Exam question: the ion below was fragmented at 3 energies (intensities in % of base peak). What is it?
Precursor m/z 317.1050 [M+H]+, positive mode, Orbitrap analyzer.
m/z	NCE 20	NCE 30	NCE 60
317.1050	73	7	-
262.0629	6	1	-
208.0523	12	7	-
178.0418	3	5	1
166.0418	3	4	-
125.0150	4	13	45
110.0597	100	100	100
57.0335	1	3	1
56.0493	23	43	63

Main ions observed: 208.0523 C11H11ClNO+, 125.0150 C7H6Cl+, 110.0597 C6H8NO+, 56.0493 C3H6N+. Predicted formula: C17H17ClN2O2. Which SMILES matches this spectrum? Cc1cc(OC2CN(C(=O)Cc3ccc(Cl)cc3)C2)ccn1.
